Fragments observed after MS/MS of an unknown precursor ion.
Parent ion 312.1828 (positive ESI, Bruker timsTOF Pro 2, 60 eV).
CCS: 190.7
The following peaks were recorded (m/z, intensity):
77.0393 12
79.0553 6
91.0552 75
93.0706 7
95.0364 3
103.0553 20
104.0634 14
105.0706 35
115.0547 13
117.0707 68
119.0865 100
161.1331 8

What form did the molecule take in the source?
[M+H]+
Give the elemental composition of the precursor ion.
C17H22N5O+
For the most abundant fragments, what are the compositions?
119.0865 C9H11+, 117.0707 C9H9+, 91.0552 C7H7+
Anyone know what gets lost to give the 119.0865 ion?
C8H11N5O
Proposed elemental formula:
C17H21N5O
Proposed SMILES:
n1cn(CC(=O)NC(C)c2ccc(CC(C)C)cc2)c(C#N)n1
